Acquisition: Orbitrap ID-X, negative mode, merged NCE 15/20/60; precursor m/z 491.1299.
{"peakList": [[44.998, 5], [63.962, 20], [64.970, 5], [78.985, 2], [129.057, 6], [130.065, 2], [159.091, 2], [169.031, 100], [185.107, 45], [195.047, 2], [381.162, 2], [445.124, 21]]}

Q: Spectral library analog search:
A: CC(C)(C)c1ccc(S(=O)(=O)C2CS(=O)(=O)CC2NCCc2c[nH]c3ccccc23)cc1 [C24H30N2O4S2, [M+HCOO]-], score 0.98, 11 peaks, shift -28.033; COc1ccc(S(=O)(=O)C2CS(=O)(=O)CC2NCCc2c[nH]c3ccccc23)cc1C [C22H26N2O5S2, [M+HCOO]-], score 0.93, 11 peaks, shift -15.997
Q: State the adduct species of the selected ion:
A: [M+HCOO]-
Q: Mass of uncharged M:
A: 446.1334
Q: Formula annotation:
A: C22H26N2O4S2
Q: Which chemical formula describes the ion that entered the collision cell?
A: C23H27N2O6S2-
Q: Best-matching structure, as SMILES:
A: CCc1ccc(S(=O)(=O)C2CS(=O)(=O)CC2NCCc2c[nH]c3ccccc23)cc1
